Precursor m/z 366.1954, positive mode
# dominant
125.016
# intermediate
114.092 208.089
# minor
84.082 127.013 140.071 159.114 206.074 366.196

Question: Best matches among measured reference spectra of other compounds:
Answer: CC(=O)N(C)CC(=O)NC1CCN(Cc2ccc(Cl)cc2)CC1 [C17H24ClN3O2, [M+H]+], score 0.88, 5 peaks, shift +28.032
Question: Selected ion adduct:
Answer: [M+H]+
Question: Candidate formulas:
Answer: C19H28ClN3O2 (+3.1 ppm), C14H29Cl2N7 (+5.4 ppm), C17H32FNO2S2 (+6.2 ppm); 44 CHNOPSFCl formulas within 10 ppm
Question: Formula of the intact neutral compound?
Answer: C19H28ClN3O2
Question: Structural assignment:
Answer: CCN1CCOC(C(=O)NC2CCN(Cc3ccc(Cl)cc3)CC2)C1
Question: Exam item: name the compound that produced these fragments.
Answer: N-{1-[(4-chlorophenyl)methyl]piperidin-4-yl}-4-ethylmorpholine-2-carboxamide
Question: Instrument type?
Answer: Bruker timsTOF Pro 2
Question: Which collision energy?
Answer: 40 eV
Question: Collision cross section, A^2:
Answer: 192.5
